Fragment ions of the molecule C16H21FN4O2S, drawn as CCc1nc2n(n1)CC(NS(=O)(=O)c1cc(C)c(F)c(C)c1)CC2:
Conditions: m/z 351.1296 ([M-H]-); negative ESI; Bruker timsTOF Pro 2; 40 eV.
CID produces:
# major (>30%)
202.035
# moderate (5-30%)
123.061,138.072,187.023,351.130
# minor (<5%)
110.071
CCS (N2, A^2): 187.6
